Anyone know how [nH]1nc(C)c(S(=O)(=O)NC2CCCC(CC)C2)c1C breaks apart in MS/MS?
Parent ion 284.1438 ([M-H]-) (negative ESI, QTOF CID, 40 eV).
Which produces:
95.062   100 (C5H7N2-) / 94.054   14 (C5H6N2-) / 158.016   10 (C5H6N2O2S-) / 110.049   5
Collision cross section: 165.7
